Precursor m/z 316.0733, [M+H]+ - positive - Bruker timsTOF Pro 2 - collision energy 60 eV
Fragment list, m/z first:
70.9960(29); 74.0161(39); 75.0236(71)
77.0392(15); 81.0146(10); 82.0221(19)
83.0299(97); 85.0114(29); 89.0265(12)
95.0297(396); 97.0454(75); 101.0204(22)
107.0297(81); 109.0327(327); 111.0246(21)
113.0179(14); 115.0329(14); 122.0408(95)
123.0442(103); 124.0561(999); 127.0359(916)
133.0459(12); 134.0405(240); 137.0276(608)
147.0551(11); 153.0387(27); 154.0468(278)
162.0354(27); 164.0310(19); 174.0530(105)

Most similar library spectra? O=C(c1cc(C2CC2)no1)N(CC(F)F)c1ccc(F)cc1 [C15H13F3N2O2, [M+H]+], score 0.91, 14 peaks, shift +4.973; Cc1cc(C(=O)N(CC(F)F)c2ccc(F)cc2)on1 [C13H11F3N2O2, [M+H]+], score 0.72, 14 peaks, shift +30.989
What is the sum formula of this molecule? C13H12F3N3OS
Peak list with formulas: 174.0530 C8H7F3N+; 154.0468 C8H6F2N+; 137.0276 C7H4FNO+; 134.0405 C8H5FN+; 124.0561 C7H7FN+; 109.0327 C6H4FN+; 107.0297 C7H4F+
What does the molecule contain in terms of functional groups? amide, benzene ring, aryl fluoride
Structural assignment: CCc1nnsc1C(=O)N(CC(F)F)c1ccc(F)cc1
